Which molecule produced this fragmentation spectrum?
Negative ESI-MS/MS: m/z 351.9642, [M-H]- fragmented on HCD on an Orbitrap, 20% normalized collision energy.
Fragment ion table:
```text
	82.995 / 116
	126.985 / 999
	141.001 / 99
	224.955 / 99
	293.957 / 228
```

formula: C14H12BrNO3S
smiles: O=C(COC(=O)c1ccsc1)NCc1ccc(Br)cc1
